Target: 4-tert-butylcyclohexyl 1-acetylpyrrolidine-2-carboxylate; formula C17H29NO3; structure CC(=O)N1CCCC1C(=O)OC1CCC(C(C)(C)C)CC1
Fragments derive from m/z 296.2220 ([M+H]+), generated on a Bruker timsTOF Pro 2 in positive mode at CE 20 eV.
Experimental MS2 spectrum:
70.065: 5 = C4H8N+
83.086: 7 = C6H11+
112.076: 44 = C6H10NO+
116.071: 4 = C5H10NO2+
140.071: 14 = C7H10NO2+
158.082: 100 = C7H12NO3+
296.223: 17 = C17H30NO3+
